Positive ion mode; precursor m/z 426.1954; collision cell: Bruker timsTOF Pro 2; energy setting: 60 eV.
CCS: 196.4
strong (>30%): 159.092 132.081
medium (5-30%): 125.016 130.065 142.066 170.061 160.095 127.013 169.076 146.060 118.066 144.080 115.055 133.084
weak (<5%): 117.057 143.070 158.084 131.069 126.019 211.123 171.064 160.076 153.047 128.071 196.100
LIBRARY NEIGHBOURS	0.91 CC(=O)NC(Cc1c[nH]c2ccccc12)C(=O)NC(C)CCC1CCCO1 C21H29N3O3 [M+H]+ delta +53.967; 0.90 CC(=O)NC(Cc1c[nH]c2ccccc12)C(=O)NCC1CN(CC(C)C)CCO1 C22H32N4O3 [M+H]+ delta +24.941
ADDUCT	[M+H]+
CANDIDATE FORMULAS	C24H28ClN3O2 (+2.6 ppm), C13H28ClN9O5 (-4.9 ppm), C16H29F2N5O4S (-6.4 ppm); 121 CHNOPSFCl formulas within 10 ppm
FORMULA	C24H28ClN3O2
FRAGMENTS	159.092 C10H11N2+; 142.066 C10H8N+; 132.081 C9H10N+; 130.065 C9H8N+; 125.016 C7H6Cl+
SMILES	CC(Cc1cccc(Cl)c1)NC(=O)C(Cc1c[nH]c2ccccc12)NC(=O)C(C)C
